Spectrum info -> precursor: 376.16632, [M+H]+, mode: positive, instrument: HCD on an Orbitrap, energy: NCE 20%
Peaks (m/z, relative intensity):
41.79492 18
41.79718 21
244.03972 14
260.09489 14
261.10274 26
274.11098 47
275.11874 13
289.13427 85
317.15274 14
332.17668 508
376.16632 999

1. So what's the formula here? C19H22FN3O4
2. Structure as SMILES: COc1c(N2CCNC(C)C2)c(F)cc2c(=O)c(C(=O)O)cn(C3CC3)c12
3. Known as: Gatifloxacin
